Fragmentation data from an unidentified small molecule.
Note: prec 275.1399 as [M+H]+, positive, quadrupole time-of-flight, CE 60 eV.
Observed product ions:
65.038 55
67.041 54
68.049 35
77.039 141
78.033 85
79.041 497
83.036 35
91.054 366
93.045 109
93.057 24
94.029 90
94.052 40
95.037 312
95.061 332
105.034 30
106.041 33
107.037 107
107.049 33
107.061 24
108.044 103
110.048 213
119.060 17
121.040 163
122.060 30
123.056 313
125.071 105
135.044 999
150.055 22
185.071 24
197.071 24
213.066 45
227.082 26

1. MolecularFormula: C15H18N2O3
2. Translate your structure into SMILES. COc1ccncc1NCc1cccc(OC)c1OC
